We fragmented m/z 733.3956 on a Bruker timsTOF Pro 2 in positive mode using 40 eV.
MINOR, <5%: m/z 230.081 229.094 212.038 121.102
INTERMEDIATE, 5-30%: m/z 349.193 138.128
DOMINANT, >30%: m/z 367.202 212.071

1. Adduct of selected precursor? [2M+H]+
2. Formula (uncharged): C22H26N2O3
3. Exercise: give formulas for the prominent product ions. 367.202 C22H27N2O3+, 212.071 C13H10NO2+, 138.128 C9H16N+
4. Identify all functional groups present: amide; alcohol; benzene ring; pyridine; piperidine
5. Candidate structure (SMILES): O=C(c1cccc(OCc2cccnc2)c1)N1CCC(O)C2CCCCC21
